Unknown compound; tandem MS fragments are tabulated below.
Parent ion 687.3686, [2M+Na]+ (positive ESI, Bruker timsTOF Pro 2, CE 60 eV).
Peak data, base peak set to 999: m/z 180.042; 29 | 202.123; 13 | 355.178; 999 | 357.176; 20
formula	C22H24N2O
name	4-benzyl-N-(3-phenylprop-2-yn-1-yl)piperidine-1-carboxamide
smiles	O=C(NCC#Cc1ccccc1)N1CCC(Cc2ccccc2)CC1
